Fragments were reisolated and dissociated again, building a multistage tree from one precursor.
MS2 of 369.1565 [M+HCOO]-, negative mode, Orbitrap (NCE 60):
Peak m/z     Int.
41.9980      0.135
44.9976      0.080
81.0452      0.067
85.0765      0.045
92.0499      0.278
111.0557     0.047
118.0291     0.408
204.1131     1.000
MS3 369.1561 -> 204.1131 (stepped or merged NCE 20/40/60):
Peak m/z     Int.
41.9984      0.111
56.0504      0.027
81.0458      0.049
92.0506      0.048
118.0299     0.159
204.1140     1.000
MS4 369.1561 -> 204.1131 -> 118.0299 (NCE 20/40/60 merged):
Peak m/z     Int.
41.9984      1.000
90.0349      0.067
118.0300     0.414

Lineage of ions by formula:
C19H21N4O4- -(C8H7NO3)-> C11H14N3O- -(C4H10N2)-> C7H4NO-
{"formula": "C18H20N4O2", "smiles": "C(=O)(Nc1ccccc1)N1CCN(C(=O)Nc2ccccc2)CC1", "name": "1,4-Piperazinedicarboxanilide"}
